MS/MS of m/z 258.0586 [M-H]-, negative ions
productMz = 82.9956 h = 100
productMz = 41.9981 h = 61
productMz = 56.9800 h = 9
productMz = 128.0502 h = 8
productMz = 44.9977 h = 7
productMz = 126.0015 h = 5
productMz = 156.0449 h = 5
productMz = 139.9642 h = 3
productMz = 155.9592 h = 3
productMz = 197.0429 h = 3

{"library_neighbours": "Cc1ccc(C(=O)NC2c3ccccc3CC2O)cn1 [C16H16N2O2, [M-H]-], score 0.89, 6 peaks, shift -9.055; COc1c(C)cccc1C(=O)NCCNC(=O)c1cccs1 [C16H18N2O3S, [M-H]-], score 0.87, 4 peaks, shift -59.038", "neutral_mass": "259.0667", "candidate_formulas": "C9H14ClN5S (+0.1 ppm), C7H10FN7OS (+2.8 ppm), C14H13NO2S (-3.2 ppm), C8H12F3NO5 (-3.4 ppm), C6H15ClFN5OS (-4.3 ppm); 12 CHNOPSFCl formulas within 5 ppm", "formula": "C14H13NO2S", "diagnostic_ions": "41.9981 = cyanate", "smiles": "O=C(NC1c2ccccc2CC1O)c1ccsc1", "instrument": "Orbitrap ID-X", "collision_energy": "NCE 60"}
